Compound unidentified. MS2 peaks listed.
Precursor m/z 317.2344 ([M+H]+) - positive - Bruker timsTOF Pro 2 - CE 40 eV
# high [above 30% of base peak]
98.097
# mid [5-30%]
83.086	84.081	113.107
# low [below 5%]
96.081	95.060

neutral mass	316.2263
precursor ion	C18H29N4O+
fragments	113.107 C6H13N2+; 98.097 C6H12N+; 96.081 C6H10N+; 84.081 C5H10N+; 83.086 C6H11+
formula	C18H28N4O
groups	amide; secondary amine; pyrimidine
smiles	O=C(CC1CCCC1)N(Cc1cncnc1)C1CCCNCC1
